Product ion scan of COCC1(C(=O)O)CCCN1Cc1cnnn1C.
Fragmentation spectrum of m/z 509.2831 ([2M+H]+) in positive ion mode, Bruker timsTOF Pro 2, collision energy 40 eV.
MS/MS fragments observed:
strong (>30%): 255.146
medium (5-30%): 172.102 144.103
weak (<5%): 114.091 96.080
